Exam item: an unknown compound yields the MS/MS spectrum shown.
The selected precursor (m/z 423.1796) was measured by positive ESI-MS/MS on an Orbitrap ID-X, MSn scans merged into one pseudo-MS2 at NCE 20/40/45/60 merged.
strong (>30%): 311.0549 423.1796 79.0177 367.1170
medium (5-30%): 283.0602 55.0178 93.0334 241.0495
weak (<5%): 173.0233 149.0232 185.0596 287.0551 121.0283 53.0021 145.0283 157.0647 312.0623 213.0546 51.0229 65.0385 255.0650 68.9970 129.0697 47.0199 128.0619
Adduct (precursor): [M+H]+
Neutral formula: C25H26O6
Class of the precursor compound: Phenylpropanoids and polyketides / Flavonoids
What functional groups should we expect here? phenol, benzene ring, prenyl
Top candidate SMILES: Oc1cc(O)c(CC=C(C)C)c2oc(-c3cc(O)c(O)c(CC=C(C)C)c3)cc(=O)c12
Which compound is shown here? Epimedokoreanin B
